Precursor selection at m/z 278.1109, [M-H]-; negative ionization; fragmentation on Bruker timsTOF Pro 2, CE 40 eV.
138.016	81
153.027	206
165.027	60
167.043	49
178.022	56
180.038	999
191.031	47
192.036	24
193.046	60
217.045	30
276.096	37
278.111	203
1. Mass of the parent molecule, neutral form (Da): 279.1183
2. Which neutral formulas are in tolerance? C14H15F2N3O (-0.5 ppm), C6H17ClF3N7 (-1.5 ppm), C11H16F3N3O2 (-4.6 ppm); 20 CHNOPSFCl formulas within 10 ppm
3. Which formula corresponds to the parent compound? C14H15F2N3O
4. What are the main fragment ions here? 180.038 C8H4F2N3-, 178.022 C8H2F2N3-, 167.043 C8H5F2N2-, 165.027 C8H3F2N2-
5. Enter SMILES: OC1CCCCC1Nc1ncnc2cc(F)c(F)cc12
